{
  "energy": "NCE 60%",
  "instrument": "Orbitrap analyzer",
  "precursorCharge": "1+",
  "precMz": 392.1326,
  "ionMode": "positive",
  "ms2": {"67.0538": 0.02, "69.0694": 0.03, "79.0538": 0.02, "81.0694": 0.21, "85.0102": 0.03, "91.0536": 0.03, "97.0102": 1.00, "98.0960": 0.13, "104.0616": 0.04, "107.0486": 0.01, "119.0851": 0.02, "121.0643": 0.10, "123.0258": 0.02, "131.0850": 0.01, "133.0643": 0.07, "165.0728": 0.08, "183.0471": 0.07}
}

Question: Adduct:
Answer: [M+H]+
Question: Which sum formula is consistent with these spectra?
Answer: C20H25NO3S2
Question: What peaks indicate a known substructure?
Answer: 91.0536 = benzyl/tropylium
Question: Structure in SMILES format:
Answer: CS(=O)(=O)c1ccc(CCC(=O)NCC2(c3cccs3)CCCC2)cc1
